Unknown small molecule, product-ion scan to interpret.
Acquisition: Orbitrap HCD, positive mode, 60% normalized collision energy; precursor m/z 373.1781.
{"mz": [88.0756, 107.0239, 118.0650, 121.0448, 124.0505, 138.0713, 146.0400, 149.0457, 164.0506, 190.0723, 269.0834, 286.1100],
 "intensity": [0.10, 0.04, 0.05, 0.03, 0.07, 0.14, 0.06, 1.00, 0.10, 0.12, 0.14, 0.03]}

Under [M+H]+, neutral M equals 373.1781 - 1.0073 = 372.1708 Da.
Taking C18H21FN6O2 from the 43 candidates at 5 ppm (-0.5 ppm error, RDBE 11).
Assign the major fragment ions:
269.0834 C14H10FN4O+, loss of C4H12N2O
190.0723 C8H8N5O+, loss of C10H14FNO
149.0457 C6H5N4O+, loss of C12H17FN2O
138.0713 C8H9FN+, loss of C10H13N5O2
88.0756 C4H10NO+, loss of C14H12FN5O
ID: Cn1ncc2c(=O)[nH]c(NCC(c3ccc(F)cc3)N3CCOCC3)nc21  FORMULA: C18H21FN6O2
